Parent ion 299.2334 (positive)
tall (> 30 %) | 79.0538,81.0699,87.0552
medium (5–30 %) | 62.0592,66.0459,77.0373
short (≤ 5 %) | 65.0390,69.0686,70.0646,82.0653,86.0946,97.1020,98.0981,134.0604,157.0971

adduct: [M+H]+
formula: C16H30N2O3
fragments: 87.0552 C3H7N2O+; 81.0699 C6H9+; 79.0538 C6H7+; 77.0373 C6H5+; 62.0592 C2H8NO+
smiles: CC1CCCCC1OCCNC(=O)NC(C)(CO)C1CC1
instrument: Bruker timsTOF Pro 2
collision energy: 60 eV
ccs: 176.2
